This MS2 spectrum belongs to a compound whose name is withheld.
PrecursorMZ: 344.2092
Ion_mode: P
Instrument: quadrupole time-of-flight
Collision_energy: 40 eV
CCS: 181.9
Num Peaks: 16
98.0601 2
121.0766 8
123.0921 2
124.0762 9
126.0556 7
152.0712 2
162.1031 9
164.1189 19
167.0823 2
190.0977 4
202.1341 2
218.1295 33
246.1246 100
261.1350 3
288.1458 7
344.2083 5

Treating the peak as [M+H]+ leaves a neutral of 344.2092 - 1.0073 = 343.2019 Da.
Taking C18H25N5O2 from the 27 candidates at 10 ppm (+3.2 ppm error, RDBE 9).
Fragment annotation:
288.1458 C14H18N5O2+, loss of butene (C4H8)
246.1246 C13H16N3O2+, loss of C5H10N2
218.1295 C12H16N3O+, loss of C6H10N2O
164.1189 C9H14N3+, loss of C9H12N2O2
162.1031 C9H12N3+, loss of C9H14N2O2
124.0762 C7H10NO+, loss of C11H16N4O
121.0766 C7H9N2+, loss of C11H17N3O2
Substructure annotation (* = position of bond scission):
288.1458 *c1noc(CCC(=O)N2CCN(c3ccncc3)CC2)n1
218.1295 *CCC(=O)N1CCN(c2ccncc2)CC1
164.1189 *N1CCN(c2ccncc2)CC1
162.1031 *N1CCN(c2ccncc2)CC1
Best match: 3-(3-tert-butyl-1,2,4-oxadiazol-5-yl)-1-[4-(pyridin-4-yl)piperazin-1-yl]propan-1-one (C18H25N5O2), SMILES CC(C)(C)c1noc(CCC(=O)N2CCN(c3ccncc3)CC2)n1
